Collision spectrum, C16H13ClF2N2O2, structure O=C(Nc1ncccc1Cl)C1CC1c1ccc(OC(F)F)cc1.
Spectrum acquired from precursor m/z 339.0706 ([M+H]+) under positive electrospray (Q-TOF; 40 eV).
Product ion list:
93.0450/0.04
111.9955/0.06
115.0546/0.29
129.0219/1.00
133.0650/0.16
143.0497/0.25
161.0605/0.26
171.0451/0.05
183.0620/0.10
191.0510/0.06
211.0574/0.04
297.0605/0.02
CCS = 181.5
